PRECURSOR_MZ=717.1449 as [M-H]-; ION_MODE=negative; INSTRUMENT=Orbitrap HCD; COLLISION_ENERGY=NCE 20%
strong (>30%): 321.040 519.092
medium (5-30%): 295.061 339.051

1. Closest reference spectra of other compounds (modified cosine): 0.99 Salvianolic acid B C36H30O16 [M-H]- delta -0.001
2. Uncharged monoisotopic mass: 718.1534
3. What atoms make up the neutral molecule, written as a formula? C36H30O16
4. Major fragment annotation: 519.092 C27H19O11-; 339.051 C18H11O7-; 321.040 C18H9O6-; 295.061 C17H11O5-
5. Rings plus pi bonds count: 22
6. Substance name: Salvianolic acid E
7. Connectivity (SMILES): O=C(C=Cc1ccc(O)c(O)c1C(=Cc1ccc(O)c(O)c1)C(=O)OC(Cc1ccc(O)c(O)c1)C(=O)O)OC(Cc1ccc(O)c(O)c1)C(=O)O
8. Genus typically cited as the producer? Salvia
